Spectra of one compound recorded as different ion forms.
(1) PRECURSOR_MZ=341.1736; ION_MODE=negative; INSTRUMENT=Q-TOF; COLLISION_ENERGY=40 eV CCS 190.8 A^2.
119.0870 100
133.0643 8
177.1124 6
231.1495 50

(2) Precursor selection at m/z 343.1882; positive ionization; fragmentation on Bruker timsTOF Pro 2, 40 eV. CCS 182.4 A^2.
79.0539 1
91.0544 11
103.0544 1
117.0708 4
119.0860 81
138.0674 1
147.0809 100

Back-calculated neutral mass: 342.1809 from 341.1736 as [M-H]-, 342.1809 from 343.1882 as [M+H]+.
What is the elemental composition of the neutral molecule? C17H22N6O2
List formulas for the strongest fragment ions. from the [M+H]+ precursor, 147.0809 C10H11O+; 119.0860 C9H11+; 117.0708 C9H9+
Candidate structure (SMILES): Cc1cc(C)c(C(=O)N2CCN(C(=O)Cn3cnnn3)CC2)c(C)c1
Common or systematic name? 2-(1H-1,2,3,4-tetrazol-1-yl)-1-[4-(2,4,6-trimethylbenzoyl)piperazin-1-yl]ethan-1-one
